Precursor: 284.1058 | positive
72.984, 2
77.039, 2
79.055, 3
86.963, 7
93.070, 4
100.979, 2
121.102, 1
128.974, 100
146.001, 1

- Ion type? [M+H]+
- Exact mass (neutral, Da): 283.0975
- Formulas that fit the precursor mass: C7H18ClN7OS (+1.1 ppm), C14H18ClNO3 (+3.5 ppm), C12H14F5NO (-3.6 ppm), C12H14FN3O4 (+6.0 ppm), C8H13N9OS (+7.6 ppm); 29 CHNOPSFCl formulas within 10 ppm
- Which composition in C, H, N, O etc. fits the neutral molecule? C14H18ClNO3
- Give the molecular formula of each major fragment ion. 128.974 C5H2ClO2+, 93.070 C7H9+, 79.055 C6H7+
- Resolved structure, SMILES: O=C(c1ccoc1Cl)N1CCCC1C1CCCC1O
- Can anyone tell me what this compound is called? 2-[1-(2-chlorofuran-3-carbonyl)pyrrolidin-2-yl]cyclopentan-1-ol
- MS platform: Bruker timsTOF Pro 2
- Collision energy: 40 eV
- Collision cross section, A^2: 158.1
